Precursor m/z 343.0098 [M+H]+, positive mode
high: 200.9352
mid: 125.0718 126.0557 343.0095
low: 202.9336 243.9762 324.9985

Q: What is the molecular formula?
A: C13H12BrFN2O3
Q: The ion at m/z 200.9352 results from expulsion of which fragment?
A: C6H10N2O2
Q: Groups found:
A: amide, imide, benzene ring, aryl fluoride, aryl bromide
Q: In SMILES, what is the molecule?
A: O=C(NCCN1C(=O)CCC1=O)c1ccc(Br)c(F)c1
Q: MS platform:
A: Bruker timsTOF Pro 2
Q: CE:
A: 20 eV
Q: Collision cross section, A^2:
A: 169.5
